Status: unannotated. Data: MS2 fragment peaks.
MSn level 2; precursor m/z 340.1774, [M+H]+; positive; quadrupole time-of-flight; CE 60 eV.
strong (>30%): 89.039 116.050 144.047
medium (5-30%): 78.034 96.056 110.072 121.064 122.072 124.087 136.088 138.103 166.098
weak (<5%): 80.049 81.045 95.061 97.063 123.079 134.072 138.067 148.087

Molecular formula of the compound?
C18H21N5O2
What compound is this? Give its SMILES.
Cc1n[nH]c(C2CCOC2CN(C)C(=O)c2ccc(C)c(C#N)c2)n1
